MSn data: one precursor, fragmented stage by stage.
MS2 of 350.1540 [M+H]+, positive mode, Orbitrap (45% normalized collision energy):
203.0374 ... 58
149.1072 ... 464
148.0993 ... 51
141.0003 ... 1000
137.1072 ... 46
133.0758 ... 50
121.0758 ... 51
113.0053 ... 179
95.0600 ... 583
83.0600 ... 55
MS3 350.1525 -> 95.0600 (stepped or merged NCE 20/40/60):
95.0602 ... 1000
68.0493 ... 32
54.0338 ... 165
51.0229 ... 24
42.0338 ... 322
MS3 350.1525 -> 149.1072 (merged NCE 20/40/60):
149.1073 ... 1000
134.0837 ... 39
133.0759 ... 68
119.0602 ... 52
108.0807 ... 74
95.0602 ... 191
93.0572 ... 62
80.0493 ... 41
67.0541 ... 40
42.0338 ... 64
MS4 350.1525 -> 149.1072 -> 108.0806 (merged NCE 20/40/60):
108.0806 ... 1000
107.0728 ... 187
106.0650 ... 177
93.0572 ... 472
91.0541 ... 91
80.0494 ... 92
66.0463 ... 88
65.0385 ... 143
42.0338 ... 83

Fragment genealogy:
C17H24N3O3S+ -(C12H17NO3S)-> C5H7N2+
C17H24N3O3S+ -(C8H11NO3S)-> C9H13N2+ -(C2H3N)-> C7H10N+
Which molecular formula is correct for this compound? C17H23N3O3S. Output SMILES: CCOc1ccccc1S(=O)(=O)N1CCCC(c2cnn(C)c2)C1.
